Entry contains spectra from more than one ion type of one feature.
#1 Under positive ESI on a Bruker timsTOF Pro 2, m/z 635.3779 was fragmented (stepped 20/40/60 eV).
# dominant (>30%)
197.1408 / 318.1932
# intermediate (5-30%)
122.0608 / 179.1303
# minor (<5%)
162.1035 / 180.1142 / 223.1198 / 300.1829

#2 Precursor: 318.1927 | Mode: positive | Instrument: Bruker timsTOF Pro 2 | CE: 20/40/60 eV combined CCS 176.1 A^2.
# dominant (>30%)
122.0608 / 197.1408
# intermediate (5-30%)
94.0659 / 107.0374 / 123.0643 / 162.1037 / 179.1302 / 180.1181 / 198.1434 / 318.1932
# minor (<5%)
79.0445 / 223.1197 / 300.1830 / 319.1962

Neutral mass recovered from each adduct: 317.1853 from 635.3779 as [2M+H]+; 317.1854 from 318.1927 as [M+H]+.
1. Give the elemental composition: C16H23N5O2
2. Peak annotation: from the [2M+H]+ precursor, 318.1932 C16H24N5O2+, 197.1408 C9H17N4O+, 179.1303 C9H15N4+, 122.0608 C7H8NO+
3. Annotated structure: CCc1[nH]ccc1C(=O)NCC1CC(c2nncn2C)CC1O
